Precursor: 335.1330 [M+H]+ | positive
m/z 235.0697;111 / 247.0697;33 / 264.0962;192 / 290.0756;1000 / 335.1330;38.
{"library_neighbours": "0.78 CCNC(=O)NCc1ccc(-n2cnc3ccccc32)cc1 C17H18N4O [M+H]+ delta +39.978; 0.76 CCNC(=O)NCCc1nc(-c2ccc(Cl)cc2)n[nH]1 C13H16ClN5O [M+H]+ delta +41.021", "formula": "C16H19FN4OS", "fragments": "290.0756 C14H13FN3OS+; 264.0962 C13H15FN3S+; 235.0697 C12H12FN2S+", "smiles": "CCNC(=O)N1CCCC(c2nnc(-c3ccccc3F)s2)C1", "instrument": "Orbitrap ID-X", "collision_energy": "NCE 30%"}
